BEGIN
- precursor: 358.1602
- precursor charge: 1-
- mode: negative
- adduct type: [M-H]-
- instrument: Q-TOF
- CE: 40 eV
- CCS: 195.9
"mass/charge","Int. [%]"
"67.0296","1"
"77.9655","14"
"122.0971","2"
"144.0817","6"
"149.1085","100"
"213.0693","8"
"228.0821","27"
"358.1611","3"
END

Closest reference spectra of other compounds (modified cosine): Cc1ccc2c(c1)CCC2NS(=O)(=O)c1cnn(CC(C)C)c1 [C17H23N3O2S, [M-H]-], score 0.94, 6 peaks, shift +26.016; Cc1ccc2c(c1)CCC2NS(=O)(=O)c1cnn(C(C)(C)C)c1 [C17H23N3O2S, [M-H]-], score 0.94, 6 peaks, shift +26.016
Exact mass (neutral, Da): 359.1667
Proposed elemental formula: C19H25N3O2S
Structure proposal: Cc1ccc2c(c1)CCC2NS(=O)(=O)c1cnn(C2CCCCC2)c1
